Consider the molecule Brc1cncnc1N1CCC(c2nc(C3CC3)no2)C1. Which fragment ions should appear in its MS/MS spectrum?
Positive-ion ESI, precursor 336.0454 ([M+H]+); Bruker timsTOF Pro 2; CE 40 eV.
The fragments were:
[119.061] 0.04 C7H7N2+; [146.072] 0.16 C8H8N3+; [156.940] 0.04 C4H2BrN2+; [158.956] 0.09 C4H4BrN2+;
[173.966] 0.04 C4H5BrN3+; [174.067] 0.28; [185.967] 1.00 C5H5BrN3+; [208.972] 0.07 C8H6BrN2+;
[225.998] 0.42 C8H9BrN3+; [235.982] 0.44; [253.993] 0.24; [336.046] 0.06 C13H15BrN5O+
Collision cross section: 170.2
